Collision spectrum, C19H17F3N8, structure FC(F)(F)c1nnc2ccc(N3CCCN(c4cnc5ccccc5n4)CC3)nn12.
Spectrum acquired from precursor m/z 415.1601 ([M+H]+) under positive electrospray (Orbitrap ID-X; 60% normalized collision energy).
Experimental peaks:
131.0602:46[C8H7N2+] 132.0679:14 145.0759:21 147.0551:28 158.0710:100[C9H8N3+] 163.0613:45 172.0867:35[C10H10N3+] 184.0869:25[C11H10N3+] 186.1025:53[C11H12N3+] 189.0380:15[C6H4F3N4+] 196.0428:27[C7H4F2N5+] 216.0494:36[C7H5F3N5+]
